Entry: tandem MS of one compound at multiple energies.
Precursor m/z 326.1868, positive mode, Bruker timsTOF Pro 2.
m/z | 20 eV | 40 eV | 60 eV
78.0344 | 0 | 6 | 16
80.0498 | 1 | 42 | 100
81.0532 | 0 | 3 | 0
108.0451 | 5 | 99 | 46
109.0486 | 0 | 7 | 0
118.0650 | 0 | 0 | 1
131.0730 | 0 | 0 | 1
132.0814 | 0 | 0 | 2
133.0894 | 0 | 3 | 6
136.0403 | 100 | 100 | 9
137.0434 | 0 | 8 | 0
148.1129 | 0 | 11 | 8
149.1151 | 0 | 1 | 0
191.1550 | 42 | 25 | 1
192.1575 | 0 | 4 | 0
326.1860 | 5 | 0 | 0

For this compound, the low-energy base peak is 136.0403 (C7H6NO2+) and the high-energy base peak is 80.0498 (C5H6N+).
1. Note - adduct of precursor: [M+H]+
2. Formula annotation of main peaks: 191.1550 C12H19N2+; 148.1129 C10H14N+; 136.0403 C7H6NO2+; 108.0451 C6H6NO+; 80.0498 C5H6N+; 78.0344 C5H4N+
3. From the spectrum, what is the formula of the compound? C19H23N3O2
4. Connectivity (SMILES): Cc1cccc(N2CCN(C(=O)Cn3ccccc3=O)CC2)c1C
